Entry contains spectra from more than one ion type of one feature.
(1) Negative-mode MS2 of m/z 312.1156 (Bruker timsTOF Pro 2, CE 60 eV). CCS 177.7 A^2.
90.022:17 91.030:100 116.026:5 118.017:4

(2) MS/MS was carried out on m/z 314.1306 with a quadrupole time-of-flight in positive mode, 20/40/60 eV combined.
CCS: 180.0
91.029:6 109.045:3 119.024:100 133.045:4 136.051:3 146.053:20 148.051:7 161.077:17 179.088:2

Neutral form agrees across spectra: 313.1229 from 312.1156 as [M-H]-, 313.1233 from 314.1306 as [M+H]+.
1. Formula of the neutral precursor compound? C17H16FN3O2
2. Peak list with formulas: from the [M-H]- precursor, 118.017 C6H2N2O-; 116.026 C6H2N3-; 91.030 C5H3N2-; 90.022 C5H2N2-
3. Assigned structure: N#Cc1cc(C(=O)NCC2CCOC2c2ccc(F)cc2)c[nH]1
